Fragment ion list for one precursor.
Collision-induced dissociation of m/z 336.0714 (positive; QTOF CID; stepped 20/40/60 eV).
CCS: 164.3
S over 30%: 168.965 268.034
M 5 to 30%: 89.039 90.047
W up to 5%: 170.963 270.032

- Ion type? [M+H]+
- State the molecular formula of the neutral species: C15H18BrN3O
- Inferred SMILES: CCC(=O)N(CCn1ccnc1)Cc1ccccc1Br
